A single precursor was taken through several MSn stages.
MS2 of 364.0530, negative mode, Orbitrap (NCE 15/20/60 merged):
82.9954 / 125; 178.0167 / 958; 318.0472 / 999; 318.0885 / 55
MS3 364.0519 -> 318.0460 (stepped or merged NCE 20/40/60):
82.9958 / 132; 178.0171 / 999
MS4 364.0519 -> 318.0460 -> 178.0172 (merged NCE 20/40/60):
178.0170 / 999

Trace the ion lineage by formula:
C16H15ClN3O3S- -(CH2O2)-> C15H13ClN3OS- -(C7H8OS)-> C8H5ClN3-
adduct: [M+HCOO]-
formula: C15H14ClN3OS
smiles: OC(CCNc1ncnc2ccc(Cl)cc12)c1ccsc1
